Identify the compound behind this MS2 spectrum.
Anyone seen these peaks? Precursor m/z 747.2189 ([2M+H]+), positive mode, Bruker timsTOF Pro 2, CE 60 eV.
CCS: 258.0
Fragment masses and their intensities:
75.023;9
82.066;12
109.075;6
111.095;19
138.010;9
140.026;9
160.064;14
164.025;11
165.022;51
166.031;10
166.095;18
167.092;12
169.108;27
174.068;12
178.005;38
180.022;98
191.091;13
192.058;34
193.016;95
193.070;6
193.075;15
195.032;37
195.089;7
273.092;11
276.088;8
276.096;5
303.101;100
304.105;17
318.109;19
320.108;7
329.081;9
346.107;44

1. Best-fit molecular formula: C16H16ClN7O2
2. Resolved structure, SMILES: O=C(c1cn(-c2ccccc2Cl)nn1)N1CCCC(c2nc(=O)[nH][nH]2)C1
3. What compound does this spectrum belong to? 5-{1-[1-(2-chlorophenyl)-1H-1,2,3-triazole-4-carbonyl]piperidin-3-yl}-2,3-dihydro-1H-1,2,4-triazol-3-one
